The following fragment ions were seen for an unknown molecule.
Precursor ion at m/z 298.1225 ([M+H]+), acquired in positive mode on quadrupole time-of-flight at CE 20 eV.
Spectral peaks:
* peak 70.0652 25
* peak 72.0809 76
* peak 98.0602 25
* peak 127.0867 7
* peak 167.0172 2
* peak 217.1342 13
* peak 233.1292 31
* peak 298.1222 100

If [M+H]+ is correct, the neutral compound is 298.1225 - 1.0073 = 297.1152 Da.
Taking C13H19N3O3S from the 32 candidates at 10 ppm (+1.7 ppm error, RDBE 6).
Breaking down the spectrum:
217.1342 C13H17N2O+, loss of H3NO2S
127.0867 C6H11N2O+, loss of C7H9NO2S
98.0602 C5H8NO+, loss of C8H12N2O2S
72.0809 C4H10N+, loss of C9H10N2O3S
70.0652 C4H8N+, loss of C9H12N2O3S; pyrrolinium (proline/pyrrolidine immonium)
Rough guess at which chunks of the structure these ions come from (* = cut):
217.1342 *c1ccc(CCNC(=O)N2CCCC2)cc1
127.0867 *CNC(=O)N1CCCC1
98.0602 *C(=O)N1CCCC1
72.0809 *N1CCCC1
Taken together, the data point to NS(=O)(=O)c1ccc(CCNC(=O)N2CCCC2)cc1 (C13H19N3O3S).
